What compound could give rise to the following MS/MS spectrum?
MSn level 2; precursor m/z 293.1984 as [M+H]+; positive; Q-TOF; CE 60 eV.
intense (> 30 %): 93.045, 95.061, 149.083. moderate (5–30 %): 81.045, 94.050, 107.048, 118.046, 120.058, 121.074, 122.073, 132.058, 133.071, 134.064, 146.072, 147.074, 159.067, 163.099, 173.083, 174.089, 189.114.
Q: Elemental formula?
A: C15H24N4O2
Q: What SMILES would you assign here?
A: COC1(C)CN(c2ncnc(N3CC(C)(OC)C3)c2C)C1
